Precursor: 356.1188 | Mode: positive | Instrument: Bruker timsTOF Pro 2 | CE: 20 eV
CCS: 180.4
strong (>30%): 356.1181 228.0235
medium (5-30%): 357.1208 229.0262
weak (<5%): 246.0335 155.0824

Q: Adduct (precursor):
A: [M+H]+
Q: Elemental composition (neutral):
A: C17H17N5O2S
Q: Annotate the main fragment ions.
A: 228.0235 C11H6N3OS+
Q: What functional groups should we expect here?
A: amide; pyrrolidine; thiophene; pyrazole; pyrimidine
Q: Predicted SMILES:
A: n12ncc(C(=O)N3CCC(CC(N)=O)C3)c1nccc2-c1cccs1
